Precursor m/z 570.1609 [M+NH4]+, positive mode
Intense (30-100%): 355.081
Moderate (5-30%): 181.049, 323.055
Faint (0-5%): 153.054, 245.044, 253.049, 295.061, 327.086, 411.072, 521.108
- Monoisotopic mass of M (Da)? 552.1268
- Which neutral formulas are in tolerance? C28H24O12 (+0.5 ppm), C26H26F2O9S (+0.9 ppm), C17H26F2N2O16 (+3.7 ppm); 375 CHNOPSFCl formulas within 5 ppm
- What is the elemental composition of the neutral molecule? C28H24O12
- Formula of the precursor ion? C28H28NO12+
- Count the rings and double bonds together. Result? 17
- Likely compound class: Phenylpropanoids and polyketides / 2-arylbenzofuran flavonoids
- Natural-product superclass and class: Shikimates and Phenylpropanoids / Lignans
- Detected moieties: carboxylic acid; ester; phenol; methoxy; benzene ring
- What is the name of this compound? Monomethyl lithospermate
- SMILES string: COC(=O)C1c2c(C=CC(=O)OC(Cc3ccc(O)c(O)c3)C(=O)O)ccc(O)c2OC1c1ccc(O)c(O)c1
- Isolated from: Salvia miltiorrhiza, Lithospermum erythrorhizon
- Instrument: Orbitrap ID-X
- Energy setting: NCE 15%
